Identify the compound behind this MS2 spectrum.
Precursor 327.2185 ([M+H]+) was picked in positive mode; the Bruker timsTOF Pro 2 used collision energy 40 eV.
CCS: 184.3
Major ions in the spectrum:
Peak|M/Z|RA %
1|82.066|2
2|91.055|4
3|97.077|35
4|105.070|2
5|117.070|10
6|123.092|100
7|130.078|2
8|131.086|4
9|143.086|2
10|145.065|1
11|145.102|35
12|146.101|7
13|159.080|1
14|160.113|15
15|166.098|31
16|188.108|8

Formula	C19H26N4O
Groups	urea, benzene ring, pyrrolidine, pyrazole
Smiles	Cc1c(C(C)NC(=O)N2CCC(c3ccccc3)C2C)cnn1C
Name	N-[1-(1,5-dimethyl-1H-pyrazol-4-yl)ethyl]-2-methyl-3-phenylpyrrolidine-1-carboxamide
